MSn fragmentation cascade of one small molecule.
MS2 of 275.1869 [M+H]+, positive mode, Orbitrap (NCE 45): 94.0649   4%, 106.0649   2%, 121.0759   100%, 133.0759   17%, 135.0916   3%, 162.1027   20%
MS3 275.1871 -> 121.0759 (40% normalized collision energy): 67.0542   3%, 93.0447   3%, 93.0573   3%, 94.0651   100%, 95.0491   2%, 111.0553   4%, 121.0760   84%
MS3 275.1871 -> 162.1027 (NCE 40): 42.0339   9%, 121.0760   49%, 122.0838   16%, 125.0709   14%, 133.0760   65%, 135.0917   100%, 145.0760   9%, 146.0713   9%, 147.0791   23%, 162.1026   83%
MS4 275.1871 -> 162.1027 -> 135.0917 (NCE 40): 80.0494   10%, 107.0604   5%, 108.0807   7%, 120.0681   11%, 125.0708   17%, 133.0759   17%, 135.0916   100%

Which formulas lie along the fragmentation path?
C15H23N4O+ -(C8H14N2O)-> C7H9N2+
C15H23N4O+ -(C6H11NO)-> C9H12N3+ -(CHN)-> C8H11N2+
Chemical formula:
C15H22N4O
Proposed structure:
N1(CC(=O)NCC2CCC2)CCc2nccc(N)c2C1
So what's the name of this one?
2-(4-amino-5,6,7,8-tetrahydro-1,6-naphthyridin-6-yl)-N-(cyclobutylmethyl)acetamide
